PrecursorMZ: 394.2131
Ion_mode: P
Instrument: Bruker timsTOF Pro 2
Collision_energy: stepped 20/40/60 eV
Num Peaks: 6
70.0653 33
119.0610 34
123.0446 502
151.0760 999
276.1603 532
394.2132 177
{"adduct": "[M+H]+", "formula": "C23H27N3O3", "groups": "ester, tertiary amine, benzene ring, pyrrolidine, imidazole", "smiles": "CCOc1cc(CN2CCCC2c2nc3ccccc3[nH]2)ccc1OC(=O)CC"}
